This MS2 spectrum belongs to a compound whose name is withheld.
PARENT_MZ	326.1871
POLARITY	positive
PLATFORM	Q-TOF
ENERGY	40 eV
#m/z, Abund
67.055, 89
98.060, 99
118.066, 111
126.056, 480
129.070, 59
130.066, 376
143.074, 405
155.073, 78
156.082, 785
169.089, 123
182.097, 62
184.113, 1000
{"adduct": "[M+H]+", "formula": "C19H23N3O2", "smiles": "O=C1CCC(=O)N1CCN1CCCCC1c1cc2ccccc2[nH]1"}
